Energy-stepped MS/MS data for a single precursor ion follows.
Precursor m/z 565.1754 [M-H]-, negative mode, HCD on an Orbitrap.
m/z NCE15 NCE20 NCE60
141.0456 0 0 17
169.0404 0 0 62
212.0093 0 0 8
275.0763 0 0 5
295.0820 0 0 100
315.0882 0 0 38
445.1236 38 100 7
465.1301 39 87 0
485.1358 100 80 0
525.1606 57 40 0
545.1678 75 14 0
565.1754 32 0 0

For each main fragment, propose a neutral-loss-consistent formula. 545.1678 C27H23F2N8OS-; 525.1606 C27H22FN8OS-; 315.0882 C13H14F3N4S-; 141.0456 C9H5N2-. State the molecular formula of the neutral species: C27H25F3N8OS. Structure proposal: N#Cc1cc2cc(CN3CCC(Nc4ncnc5sc(CC(F)(F)F)cc45)CC3)c(O)cc2n1Cc1cn[nH]c1.
